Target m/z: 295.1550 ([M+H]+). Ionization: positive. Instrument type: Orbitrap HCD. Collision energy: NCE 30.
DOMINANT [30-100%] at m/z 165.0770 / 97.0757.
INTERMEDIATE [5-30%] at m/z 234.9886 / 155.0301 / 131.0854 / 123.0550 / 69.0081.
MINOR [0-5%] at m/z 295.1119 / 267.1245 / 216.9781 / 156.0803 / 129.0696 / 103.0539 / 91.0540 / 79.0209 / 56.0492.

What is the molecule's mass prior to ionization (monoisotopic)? 294.1481. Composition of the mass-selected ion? C17H19N4O+. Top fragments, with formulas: 165.0770 C7H9N4O+; 131.0854 C10H11+; 97.0757 C5H9N2+. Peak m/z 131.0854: C10H11+. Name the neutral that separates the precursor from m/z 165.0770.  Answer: C10H10. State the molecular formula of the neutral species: C17H18N4O. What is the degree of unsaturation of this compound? 11. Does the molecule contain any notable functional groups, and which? benzene ring, pyrazole. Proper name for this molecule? 5-(1,4-dimethyl-1H-pyrazol-5-yl)-3-(1-phenylcyclobutyl)-1,2,4-oxadiazole. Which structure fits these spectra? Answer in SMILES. Cc1cnn(C)c1-c1nc(C2(c3ccccc3)CCC2)no1.
